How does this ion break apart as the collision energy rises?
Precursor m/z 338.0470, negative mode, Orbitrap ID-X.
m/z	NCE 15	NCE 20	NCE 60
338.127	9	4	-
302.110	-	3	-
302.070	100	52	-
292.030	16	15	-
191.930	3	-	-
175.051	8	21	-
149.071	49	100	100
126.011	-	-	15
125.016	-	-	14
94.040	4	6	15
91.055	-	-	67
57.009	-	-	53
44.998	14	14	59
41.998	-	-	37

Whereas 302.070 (C15H13ClN3O2-) is the most intense fragment under gentle conditions, 149.071 (C8H9N2O-) prevails under harsh ones.
1. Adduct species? [M+Cl]-
2. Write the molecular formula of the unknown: C15H14ClN3O2
3. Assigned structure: O=C(Cc1ccccc1)NNC(=O)Nc1cccc(Cl)c1
